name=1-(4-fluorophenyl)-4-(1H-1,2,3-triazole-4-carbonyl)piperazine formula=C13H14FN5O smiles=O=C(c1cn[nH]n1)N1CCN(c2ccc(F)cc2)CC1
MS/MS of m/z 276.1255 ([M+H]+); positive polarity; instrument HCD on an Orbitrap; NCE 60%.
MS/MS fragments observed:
96.0190 / 100, 70.0285 / 79, 122.0400 / 40, 56.0493 / 37, 138.0714 / 33, 150.0714 / 16, 136.0557 / 15, 124.0556 / 13, 135.0478 / 12, 109.0447 / 10, 42.0337 / 8, 43.0177 / 8, 165.0778 / 7, 70.0648 / 7, 68.0128 / 7, 91.0540 / 6, 44.0493 / 5, 113.0395 / 5, 123.0351 / 5, 68.0492 / 4
